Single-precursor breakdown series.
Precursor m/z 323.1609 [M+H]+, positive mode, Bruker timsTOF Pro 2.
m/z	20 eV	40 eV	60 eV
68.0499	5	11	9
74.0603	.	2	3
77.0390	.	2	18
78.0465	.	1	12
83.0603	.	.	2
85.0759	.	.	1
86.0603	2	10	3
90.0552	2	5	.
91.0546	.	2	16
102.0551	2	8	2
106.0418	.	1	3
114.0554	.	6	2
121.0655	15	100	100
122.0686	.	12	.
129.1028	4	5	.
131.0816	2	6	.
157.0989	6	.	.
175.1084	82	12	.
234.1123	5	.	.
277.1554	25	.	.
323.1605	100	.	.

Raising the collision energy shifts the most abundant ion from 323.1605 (C16H23N2O5+) to 121.0655 (C8H9O+).
What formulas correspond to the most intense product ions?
277.1554 C15H21N2O3+; 175.1084 C7H15N2O3+; 121.0655 C8H9O+; 91.0546 C7H7+; 86.0603 C4H8NO+; 78.0465 C6H6+; 77.0390 C6H5+; 68.0499 C4H6N+
Molecular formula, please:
C16H22N2O5
Structure, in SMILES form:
c1cc(CC(=O)N2CC(O)C(N(C)CC(=O)O)C2)ccc1OC
